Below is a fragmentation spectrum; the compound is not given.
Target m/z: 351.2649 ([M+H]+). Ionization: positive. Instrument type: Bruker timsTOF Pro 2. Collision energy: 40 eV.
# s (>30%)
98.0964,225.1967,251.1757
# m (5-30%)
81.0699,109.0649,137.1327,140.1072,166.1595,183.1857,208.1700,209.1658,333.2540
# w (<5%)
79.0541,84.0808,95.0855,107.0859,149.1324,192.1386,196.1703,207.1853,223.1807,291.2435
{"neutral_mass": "350.2569", "precursor_ion": "C20H35N2O3+", "fragments": "251.1757 C14H23N2O2+, 225.1967 C13H25N2O+, 140.1072 C8H14NO+, 109.0649 C7H9O+, 98.0964 C6H12N+", "formula": "C20H34N2O3", "rdbe": "5", "groups": "amide; alcohol; piperidine", "name": "1-[4-(1-acetylazepan-2-yl)piperidin-1-yl]-2-(1-hydroxycyclopentyl)ethan-1-one", "smiles": "CC(=O)N1CCCCCC1C1CCN(C(=O)CC2(O)CCCC2)CC1"}
